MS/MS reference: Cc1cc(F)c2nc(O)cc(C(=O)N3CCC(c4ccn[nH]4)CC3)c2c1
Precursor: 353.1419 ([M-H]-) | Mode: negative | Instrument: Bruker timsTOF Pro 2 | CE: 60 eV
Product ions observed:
mz Height
227.061 0.02
190.068 0.02
176.052 0.56
175.043 0.04
174.071 0.02
164.050 0.02
156.045 0.58
155.037 0.04
148.057 1.00
147.049 0.09
128.050 0.24
127.043 0.03
121.077 0.07
93.046 0.13
